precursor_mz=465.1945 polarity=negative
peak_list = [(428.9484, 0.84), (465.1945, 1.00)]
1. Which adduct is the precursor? [M+Cl]-
2. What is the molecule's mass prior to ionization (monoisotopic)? 430.2256
3. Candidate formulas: C20H40Cl2O5 (-0.4 ppm), C27H30N2O3 (-1.3 ppm), C17H39N2O6PS (-3.6 ppm); 54 CHNOPSFCl formulas within 5 ppm
4. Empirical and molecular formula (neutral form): C27H30N2O3
5. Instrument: Orbitrap ID-X
6. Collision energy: NCE 20
